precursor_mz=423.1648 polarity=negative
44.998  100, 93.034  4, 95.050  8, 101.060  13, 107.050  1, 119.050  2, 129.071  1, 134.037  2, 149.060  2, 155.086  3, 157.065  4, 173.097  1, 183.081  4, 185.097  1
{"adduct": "[M+HCOO]-", "neutral_mass": "378.1679", "formula": "C20H26O7", "smiles": "C=C1C(=O)OC2C=C(CO)CCC=C(C=O)C(O)C(OC(=O)C(C)CC)C12", "instrument": "Orbitrap ID-X", "collision_energy": "NCE 60%"}
